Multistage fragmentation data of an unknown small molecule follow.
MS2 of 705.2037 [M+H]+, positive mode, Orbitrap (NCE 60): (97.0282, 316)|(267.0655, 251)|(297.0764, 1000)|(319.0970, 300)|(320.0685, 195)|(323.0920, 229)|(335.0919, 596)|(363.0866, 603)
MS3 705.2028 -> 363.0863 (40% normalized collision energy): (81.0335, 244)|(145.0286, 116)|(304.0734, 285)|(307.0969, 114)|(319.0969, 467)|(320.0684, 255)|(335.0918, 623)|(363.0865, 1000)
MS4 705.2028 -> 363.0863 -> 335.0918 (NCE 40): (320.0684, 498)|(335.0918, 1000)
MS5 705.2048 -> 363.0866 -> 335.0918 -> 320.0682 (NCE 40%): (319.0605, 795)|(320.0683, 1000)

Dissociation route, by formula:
C33H37O17+ -(C12H22O11)-> C21H15O6+ -(CO)-> C20H15O5+ -(CH3)-> C19H12O5+
Identify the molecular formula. C33H36O17. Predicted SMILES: COc1c(C2OCC(OC(C)=O)C(OC(C)=O)C2OC(C)=O)c(O)cc2oc(-c3ccc(OC4OC(CO)C(O)C(O)C4O)cc3)cc(=O)c12.
